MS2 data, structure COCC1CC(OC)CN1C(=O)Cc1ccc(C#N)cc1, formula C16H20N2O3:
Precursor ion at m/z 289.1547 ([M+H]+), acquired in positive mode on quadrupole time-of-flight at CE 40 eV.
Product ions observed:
m/z (Th)  Int.
80.0507  7.9
82.0660  52.3
89.0393  8.8
97.0658  2.6
114.0922  37.7
116.0503  100.0
157.0768  7.4
257.1291  16.3
